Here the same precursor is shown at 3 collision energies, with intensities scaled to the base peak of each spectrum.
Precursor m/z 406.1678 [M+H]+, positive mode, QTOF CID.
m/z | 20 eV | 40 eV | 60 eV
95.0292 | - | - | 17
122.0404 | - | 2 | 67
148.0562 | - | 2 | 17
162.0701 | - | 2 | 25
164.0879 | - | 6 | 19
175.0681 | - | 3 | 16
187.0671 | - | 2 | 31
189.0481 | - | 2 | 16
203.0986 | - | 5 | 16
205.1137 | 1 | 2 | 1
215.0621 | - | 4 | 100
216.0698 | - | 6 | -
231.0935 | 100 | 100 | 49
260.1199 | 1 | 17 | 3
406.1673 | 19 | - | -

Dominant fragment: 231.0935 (C13H12FN2O+) at low energy, 215.0621 (C12H8FN2O+) at high energy.
Can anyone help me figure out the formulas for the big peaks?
260.1199 C14H15FN3O+; 231.0935 C13H12FN2O+; 215.0621 C12H8FN2O+; 203.0986 C12H12FN2+; 189.0481 C10H6FN2O+; 187.0671 C11H8FN2+; 95.0292 C6H4F+
Molecular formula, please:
C22H20FN5O2
Translate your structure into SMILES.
CC(C)c1c(C(=O)NCc2nc(-c3ccccc3)no2)cnn1-c1ccc(F)cc1
Name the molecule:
1-(4-fluorophenyl)-N-[(3-phenyl-1,2,4-oxadiazol-5-yl)methyl]-5-(propan-2-yl)-1H-pyrazole-4-carboxamide
